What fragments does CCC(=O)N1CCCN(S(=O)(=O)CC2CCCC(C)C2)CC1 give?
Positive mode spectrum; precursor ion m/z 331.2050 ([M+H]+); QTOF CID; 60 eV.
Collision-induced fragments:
{68.050, 8}[C4H6N+] {69.070, 100}[C5H9+] {73.076, 12} {82.065, 9}[C5H8N+] {84.080, 10}[C5H10N+] {86.061, 7}[C4H8NO+] {99.092, 39}[C5H11N2+] {101.107, 69}[C5H13N2+]
Ion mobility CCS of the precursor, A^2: 178.7
